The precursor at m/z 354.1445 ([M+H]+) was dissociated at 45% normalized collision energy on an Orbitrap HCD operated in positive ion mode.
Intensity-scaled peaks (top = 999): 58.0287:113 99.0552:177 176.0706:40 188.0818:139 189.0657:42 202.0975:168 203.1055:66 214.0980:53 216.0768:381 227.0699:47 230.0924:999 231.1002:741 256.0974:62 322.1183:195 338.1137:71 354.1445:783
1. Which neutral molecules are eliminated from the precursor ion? CH4O (methanol) to 322.1183
2. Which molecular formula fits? C19H19N3O4
3. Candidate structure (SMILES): COc1cccc(Oc2c(C)nc(N)nc2-c2ccc(OC)cc2O)c1
